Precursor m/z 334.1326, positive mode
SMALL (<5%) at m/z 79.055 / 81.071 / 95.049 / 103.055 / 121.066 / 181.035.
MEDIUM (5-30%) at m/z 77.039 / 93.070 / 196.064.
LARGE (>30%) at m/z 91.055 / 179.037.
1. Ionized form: [M+H]+
2. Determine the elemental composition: C17H20ClN3O2
3. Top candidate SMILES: Cn1c(CNC(=O)C2CC23CCOCC3)nc2cc(Cl)ccc21
4. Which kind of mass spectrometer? Bruker timsTOF Pro 2
5. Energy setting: 40 eV
